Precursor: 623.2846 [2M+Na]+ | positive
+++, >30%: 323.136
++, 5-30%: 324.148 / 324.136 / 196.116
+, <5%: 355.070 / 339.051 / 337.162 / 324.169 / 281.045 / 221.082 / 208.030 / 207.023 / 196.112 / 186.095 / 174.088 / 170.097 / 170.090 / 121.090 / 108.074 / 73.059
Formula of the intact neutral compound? C17H20N2O3. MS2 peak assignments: 323.136 C17H20N2NaO3+. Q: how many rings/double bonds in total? 9. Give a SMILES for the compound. COc1cc(CNC(=O)C2CC(C)(O)C2)c2ccccc2n1. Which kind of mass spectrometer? Bruker timsTOF Pro 2. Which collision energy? 60 eV. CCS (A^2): 235.5.
